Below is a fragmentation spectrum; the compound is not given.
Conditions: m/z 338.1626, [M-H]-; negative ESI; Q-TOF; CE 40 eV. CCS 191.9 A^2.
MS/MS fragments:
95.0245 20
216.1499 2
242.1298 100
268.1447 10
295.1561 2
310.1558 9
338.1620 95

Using [M-H]-, the arithmetic 338.1626 + 1.0073 gives 339.1699 Da for M.
33 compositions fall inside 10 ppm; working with C18H21N5O2 (+1.0 ppm; RDBE 11).
Working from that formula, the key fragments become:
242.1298 C14H16N3O-, loss of C4H4N2O
95.0245 C4H3N2O-, loss of C14H17N3O
Verdict: O=C(Nc1cc(C23CC4CC(CC(C4)C2)C3)[nH]n1)c1ccc(=O)[nH]n1 (formula C18H21N5O2).
